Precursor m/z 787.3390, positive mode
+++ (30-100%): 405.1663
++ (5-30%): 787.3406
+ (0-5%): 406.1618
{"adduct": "[2M+Na]+", "formula": "C19H22N6O3", "instrument": "Bruker timsTOF Pro 2", "collision_energy": "20 eV", "ccs": "272.4"}
